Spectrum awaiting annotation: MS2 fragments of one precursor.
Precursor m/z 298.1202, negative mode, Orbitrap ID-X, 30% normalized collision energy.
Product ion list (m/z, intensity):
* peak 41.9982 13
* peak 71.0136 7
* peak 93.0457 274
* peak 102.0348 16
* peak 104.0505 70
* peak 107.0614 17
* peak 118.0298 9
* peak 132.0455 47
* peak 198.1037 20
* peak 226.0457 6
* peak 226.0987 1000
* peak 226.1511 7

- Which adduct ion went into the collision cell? [M-H]-
- Suggest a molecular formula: C16H17N3O3
- Output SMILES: C(=O)(c1cc(C)ncn1)N(CCC(=O)O)Cc1ccccc1
